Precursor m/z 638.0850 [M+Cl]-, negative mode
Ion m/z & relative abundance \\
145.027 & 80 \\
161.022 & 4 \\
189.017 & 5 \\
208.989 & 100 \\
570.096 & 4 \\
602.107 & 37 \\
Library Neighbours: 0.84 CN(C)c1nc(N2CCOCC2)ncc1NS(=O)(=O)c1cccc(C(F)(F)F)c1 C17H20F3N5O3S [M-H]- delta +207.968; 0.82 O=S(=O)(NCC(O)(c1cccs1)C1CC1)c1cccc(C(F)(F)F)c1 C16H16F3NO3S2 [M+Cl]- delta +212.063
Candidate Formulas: C27H23F6NO6S (+0.9 ppm), C30H32Cl2NO4PS (-1.8 ppm), C14H30Cl2F3N5O13 (-2.2 ppm); 435 CHNOPSFCl formulas within 5 ppm
Formula: C27H23F6NO6S
Fragments: 602.107 C27H22F6NO6S-, 208.989 C7H4F3O2S-, 145.027 C7H4F3-
Groups: carboxylic acid, aniline nitrogen, sulfonamide, benzene ring, trifluoromethyl, aryl fluoride
Smiles: CC(C)(CC1CN(S(=O)(=O)c2cccc(C(F)(F)F)c2)c2cc(-c3cc(F)cc(OC(F)F)c3)ccc2O1)C(=O)O
Name: Cintirorgon
Instrument: Orbitrap ID-X
Collision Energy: merged NCE 15/20/60
